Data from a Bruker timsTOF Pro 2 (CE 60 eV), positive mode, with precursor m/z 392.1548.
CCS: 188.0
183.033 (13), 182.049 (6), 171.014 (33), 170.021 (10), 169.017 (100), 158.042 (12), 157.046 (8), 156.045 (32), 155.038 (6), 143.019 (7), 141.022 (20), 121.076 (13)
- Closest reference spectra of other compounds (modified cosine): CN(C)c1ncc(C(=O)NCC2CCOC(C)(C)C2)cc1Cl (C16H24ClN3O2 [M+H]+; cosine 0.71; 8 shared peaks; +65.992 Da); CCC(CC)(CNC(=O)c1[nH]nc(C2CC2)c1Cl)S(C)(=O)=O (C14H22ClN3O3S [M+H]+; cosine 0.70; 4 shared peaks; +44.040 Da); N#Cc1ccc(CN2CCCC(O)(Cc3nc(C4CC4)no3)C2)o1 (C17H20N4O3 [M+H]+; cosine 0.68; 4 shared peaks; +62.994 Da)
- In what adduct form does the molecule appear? [M+H]+
- Neutral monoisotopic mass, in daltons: 391.1463
- Neutral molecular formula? C20H23ClFN3O2
- Any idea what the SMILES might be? CN(C)c1ncc(C(=O)N2CC(c3cccc(F)c3)OCC2(C)C)cc1Cl
